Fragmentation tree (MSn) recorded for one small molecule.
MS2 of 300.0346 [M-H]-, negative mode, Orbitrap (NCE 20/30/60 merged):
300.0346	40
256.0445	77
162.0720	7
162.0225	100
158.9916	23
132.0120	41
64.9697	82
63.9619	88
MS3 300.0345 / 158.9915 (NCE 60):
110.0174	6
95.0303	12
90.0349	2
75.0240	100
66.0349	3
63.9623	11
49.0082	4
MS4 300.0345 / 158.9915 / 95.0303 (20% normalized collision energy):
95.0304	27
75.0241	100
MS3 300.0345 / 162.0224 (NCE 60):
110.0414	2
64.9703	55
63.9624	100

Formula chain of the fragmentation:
C12H11FNO5S-, minus C7H3FO2 gives C5H8NO3S-
Which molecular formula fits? C12H12FNO5S
Structure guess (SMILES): C12CC1OCCN2S(=O)(=O)c1cc(F)cc(C(=O)O)c1
